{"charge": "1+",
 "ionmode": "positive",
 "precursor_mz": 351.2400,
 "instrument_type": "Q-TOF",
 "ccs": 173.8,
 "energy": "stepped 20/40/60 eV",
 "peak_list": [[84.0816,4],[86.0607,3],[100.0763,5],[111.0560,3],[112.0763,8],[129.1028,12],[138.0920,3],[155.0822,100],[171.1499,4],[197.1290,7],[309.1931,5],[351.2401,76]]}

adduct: [M+H]+
fragments: 309.1931 C15H25N4O3+, 197.1290 C10H17N2O2+, 171.1499 C9H19N2O+, 155.0822 C7H11N2O2+, 129.1028 C6H13N2O+, 112.0763 C6H10NO+, 100.0763 C5H10NO+, 84.0816 C5H10N+
formula: C18H30N4O3
groups: tertiary amine; urea; morpholine; pyrrolidine
smiles: C1CN(C2CC(C)N(C(=O)NCC(C)c3c(C)noc3C)C2)CCO1
